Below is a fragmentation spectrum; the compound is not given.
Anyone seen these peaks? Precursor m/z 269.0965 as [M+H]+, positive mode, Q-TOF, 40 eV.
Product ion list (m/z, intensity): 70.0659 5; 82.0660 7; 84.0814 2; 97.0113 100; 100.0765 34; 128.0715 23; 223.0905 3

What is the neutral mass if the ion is [M+H]+? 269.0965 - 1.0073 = 268.0892 Da.
Exam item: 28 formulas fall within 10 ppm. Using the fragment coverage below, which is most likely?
C9H17FN2O4S -0.3 ppm, 100%
C7H11F3N6O2 -1.2 ppm, 100%
C8H15F2N4O2P -3.2 ppm, 100%
C12H16N2O3S +4.0 ppm, 100%
C9H14F2N2O5 +8.0 ppm, 100%
Fragments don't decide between C12H16N2O3S and C7H11F3N6O2 here. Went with C12H16N2O3S (+4.0 ppm, RDBE 6).
Fragment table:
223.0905 C11H15N2OS+, loss of formic acid (or H2O + CO) (CH2O2)
128.0715 C6H10NO2+, loss of C6H7NOS
100.0765 C5H10NO+, loss of C7H7NO2S
97.0113 C5H5S+, loss of C7H12N2O3
82.0660 C5H8N+, loss of C7H9NO3S
70.0659 C4H8N+, loss of C8H9NO3S; pyrrolinium (proline/pyrrolidine immonium)
Best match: O=C(CN1CCCC1C(=O)O)NCc1cccs1 [C12H16N2O3S]
